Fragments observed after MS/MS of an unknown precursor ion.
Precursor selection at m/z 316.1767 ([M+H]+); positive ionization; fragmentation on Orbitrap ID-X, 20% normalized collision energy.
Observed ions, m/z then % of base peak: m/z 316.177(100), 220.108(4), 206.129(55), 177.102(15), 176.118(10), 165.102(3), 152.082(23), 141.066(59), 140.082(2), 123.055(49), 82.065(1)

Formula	C16H21N5O2
Smiles	Cc1ccc(OCC2CCN(C(=O)c3cc(C)nn3C)C2)nn1
